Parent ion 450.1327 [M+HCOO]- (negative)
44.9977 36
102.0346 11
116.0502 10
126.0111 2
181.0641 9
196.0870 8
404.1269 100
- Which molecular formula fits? C22H20ClN5O
- Assign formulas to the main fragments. 404.1269 C22H19ClN5O-; 116.0502 C8H6N-; 102.0346 C7H4N-
- Identify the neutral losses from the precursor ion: CH2O2 (formic acid from the adduct) to 404.1269
- Chemical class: Organoheterocyclic compounds > Diazinanes > Piperazines
- Structure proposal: N#Cc1ccc(Cn2cncc2CN2CCN(c3cccc(Cl)c3)C(=O)C2)cc1
- Which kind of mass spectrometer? Orbitrap ID-X
- Energy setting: merged NCE 15/20/60
